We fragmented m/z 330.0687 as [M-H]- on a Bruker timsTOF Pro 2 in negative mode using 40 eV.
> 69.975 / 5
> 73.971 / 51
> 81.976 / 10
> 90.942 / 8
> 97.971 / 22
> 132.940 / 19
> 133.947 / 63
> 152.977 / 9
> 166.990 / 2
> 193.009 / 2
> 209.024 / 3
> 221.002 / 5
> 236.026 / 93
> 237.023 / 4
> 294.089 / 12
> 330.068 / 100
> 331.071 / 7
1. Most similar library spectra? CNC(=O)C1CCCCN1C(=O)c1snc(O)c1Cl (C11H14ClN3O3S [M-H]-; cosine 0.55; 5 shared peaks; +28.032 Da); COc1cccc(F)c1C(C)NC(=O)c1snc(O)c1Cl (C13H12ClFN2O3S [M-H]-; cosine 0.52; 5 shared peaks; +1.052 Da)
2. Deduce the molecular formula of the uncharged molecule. C13H18ClN3O3S
3. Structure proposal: C(C(C)C)C1C(=O)NCCCN1C(=O)c1snc(O)c1Cl
4. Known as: 4-(4-chloro-3-hydroxy-1,2-thiazole-5-carbonyl)-3-(2-methylpropyl)-1,4-diazepan-2-one
